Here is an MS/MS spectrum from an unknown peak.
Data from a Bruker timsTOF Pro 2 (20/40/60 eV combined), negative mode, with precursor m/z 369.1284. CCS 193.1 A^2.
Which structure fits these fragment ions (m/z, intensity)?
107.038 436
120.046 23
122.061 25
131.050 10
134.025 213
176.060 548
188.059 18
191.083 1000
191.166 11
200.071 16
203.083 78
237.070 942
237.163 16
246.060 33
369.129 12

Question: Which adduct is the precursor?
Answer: [M-H]-
Question: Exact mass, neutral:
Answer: 370.1351
Question: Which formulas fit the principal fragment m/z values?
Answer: 246.060 C13H12NO2S-, 237.070 C11H13N2O2S-, 203.083 C11H11N2O2-, 191.083 C10H11N2O2-, 176.060 C9H8N2O2-, 134.025 C7H4NO2-, 107.038 C6H5NO-
Question: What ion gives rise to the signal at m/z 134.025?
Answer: C7H4NO2-
Question: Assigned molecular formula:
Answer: C20H22N2O3S
Question: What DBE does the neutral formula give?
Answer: 11
Question: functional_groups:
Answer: amide; methoxy; thioether; benzene ring
Question: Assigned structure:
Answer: COc1ccc(NC(=O)C2CSCN2C(=O)Cc2cccc(C)c2)cc1
Question: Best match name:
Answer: N-(4-methoxyphenyl)-3-[2-(3-methylphenyl)acetyl]-1,3-thiazolidine-4-carboxamide
